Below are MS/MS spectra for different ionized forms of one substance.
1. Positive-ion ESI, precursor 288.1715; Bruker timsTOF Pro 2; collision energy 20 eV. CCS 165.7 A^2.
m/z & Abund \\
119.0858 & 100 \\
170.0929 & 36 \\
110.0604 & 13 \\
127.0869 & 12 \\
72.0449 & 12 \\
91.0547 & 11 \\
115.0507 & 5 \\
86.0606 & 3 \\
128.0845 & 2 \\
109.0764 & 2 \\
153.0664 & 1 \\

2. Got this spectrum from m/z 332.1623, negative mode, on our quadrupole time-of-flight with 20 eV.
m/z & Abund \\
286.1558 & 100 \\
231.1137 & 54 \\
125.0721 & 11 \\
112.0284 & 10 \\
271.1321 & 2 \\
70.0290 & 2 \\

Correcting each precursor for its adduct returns 287.1642 from 288.1715 as [M+H]+; 287.1641 from 332.1623 as [M+HCOO]-.
{"formula": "C16H21N3O2", "fragments": "from the [M+H]+ precursor, 170.0929 C7H12N3O2+; 127.0869 C6H11N2O+; 119.0858 C9H11+; 110.0604 C6H8NO+", "smiles": "CCc1noc(C)c1NC(=O)NC(C)(C)c1ccccc1"}
